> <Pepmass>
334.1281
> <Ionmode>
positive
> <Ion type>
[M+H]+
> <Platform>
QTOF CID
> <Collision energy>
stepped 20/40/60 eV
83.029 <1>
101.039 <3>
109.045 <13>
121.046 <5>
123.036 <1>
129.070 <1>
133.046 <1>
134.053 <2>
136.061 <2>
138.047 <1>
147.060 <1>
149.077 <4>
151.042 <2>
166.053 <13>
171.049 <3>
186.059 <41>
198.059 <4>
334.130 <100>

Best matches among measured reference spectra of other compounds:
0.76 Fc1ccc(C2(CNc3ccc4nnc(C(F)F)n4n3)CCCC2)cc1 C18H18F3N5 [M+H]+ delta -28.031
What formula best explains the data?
C16H14F3N5
Fragment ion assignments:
186.059 C6H6F2N5+; 166.053 C6H5FN5+; 109.045 C7H6F+
Which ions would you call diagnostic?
109.045 = fluorobenzyl
Identity:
3-(difluoromethyl)-N-{[1-(3-fluorophenyl)cyclopropyl]methyl}-[1,2,4]triazolo[4,3-b]pyridazin-6-amine
What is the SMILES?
Fc1cccc(C2(CNc3ccc4nnc(C(F)F)n4n3)CC2)c1
